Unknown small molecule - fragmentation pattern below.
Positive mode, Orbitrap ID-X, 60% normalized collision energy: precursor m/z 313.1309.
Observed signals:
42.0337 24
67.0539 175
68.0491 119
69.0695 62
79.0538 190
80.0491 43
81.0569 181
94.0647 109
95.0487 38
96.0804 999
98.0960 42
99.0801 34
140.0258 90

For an [M+H]+ ion, the uncharged species has mass 313.1309 - 1.0073 = 312.1236 Da.
Formula: C15H21ClN2O3, -1.4 ppm, RDBE 6 (one of 19 candidates at 5 ppm).
What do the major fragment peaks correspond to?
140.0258 C7H7ClN+, loss of C8H15NO3
96.0804 C6H10N+, loss of C9H12ClNO3
94.0647 C6H8N+, loss of C9H14ClNO3
81.0569 C5H7N+, loss of C10H15ClNO3
80.0491 C5H6N+, loss of C10H16ClNO3
79.0538 C6H7+, loss of C9H15ClN2O3
69.0695 C5H9+, loss of C10H13ClN2O3
68.0491 C4H6N+, loss of C11H16ClNO3
67.0539 C5H7+, loss of C10H15ClN2O3
The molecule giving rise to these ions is C1CC(O)(COC)CCN1C(=O)Nc1ccc(Cl)cc1C (C15H21ClN2O3).
